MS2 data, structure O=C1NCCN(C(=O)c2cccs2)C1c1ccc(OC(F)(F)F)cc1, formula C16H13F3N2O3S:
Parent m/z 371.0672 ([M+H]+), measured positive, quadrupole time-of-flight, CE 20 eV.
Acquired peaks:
minor: 300.0311. intermediate: 209.0385. dominant: 343.0729	154.0328	110.9907	371.0679.
